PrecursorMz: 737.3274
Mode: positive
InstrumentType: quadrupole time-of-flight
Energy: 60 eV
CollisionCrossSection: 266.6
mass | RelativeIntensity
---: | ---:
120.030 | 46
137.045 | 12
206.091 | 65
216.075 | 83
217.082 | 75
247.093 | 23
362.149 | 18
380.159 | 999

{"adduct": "[2M+Na]+", "formula": "C19H23N3O4", "fragments": "380.159 C19H23N3NaO4+, 216.075 C9H11N3NaO2+, 206.091 C8H13N3NaO2+", "smiles": "COC1CC(c2nnc(C)o2)N(C(=O)COc2ccc3c(c2)CCC3)C1"}
